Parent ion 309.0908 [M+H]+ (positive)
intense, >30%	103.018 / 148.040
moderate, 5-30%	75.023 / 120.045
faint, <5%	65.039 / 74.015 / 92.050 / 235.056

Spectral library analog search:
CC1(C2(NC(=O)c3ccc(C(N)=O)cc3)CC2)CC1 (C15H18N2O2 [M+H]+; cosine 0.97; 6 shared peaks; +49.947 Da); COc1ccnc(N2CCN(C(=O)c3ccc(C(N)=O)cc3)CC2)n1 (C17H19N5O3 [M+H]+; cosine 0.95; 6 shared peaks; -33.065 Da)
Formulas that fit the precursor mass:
C14H22ClFS2 (-0.1 ppm), C14H16N2O4S (+1.4 ppm), C8H19Cl2FN4O3 (+5.5 ppm), C7H19ClFN4O4P (+6.1 ppm), C12H15F3N2O2S (+9.4 ppm); 63 CHNOPSFCl formulas within 10 ppm
Which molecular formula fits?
C14H16N2O4S
Substructure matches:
ester, amide, thioether, benzene ring
Compound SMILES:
CCOC(=O)C1CSCN1C(=O)c1ccc(C(N)=O)cc1
Instrument:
Bruker timsTOF Pro 2
CE:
stepped 20/40/60 eV
Collision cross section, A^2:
171.1
